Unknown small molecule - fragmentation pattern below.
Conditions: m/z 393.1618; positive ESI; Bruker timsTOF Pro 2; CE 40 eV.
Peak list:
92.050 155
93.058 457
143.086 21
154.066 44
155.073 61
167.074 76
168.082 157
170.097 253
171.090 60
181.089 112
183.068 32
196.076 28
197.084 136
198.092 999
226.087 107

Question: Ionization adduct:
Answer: [M+H]+
Question: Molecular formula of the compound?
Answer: C23H21FN2O3
Question: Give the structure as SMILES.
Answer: CC1CN(C(=O)Cc2cccc(OCc3cccnc3)c2)c2ccc(F)cc2O1
Question: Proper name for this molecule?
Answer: 1-(7-fluoro-2-methyl-3,4-dihydro-2H-1,4-benzoxazin-4-yl)-2-{3-[(pyridin-3-yl)methoxy]phenyl}ethan-1-one
